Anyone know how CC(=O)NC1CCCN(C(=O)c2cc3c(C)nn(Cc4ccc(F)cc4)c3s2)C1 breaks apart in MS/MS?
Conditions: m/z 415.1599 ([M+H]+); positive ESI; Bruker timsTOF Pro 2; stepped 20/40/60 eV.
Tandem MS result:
# m/z,rel. int. (%),ion
83.029,5,
84.081,5,C5H10N+
109.046,100,C7H6F+
127.087,5,C6H11N2O+
165.012,4,
169.098,22,C8H13N2O2+
273.049,42,C14H10FN2OS+
275.048,3,
415.160,27,C21H24FN4O2S+
CCS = 202.2
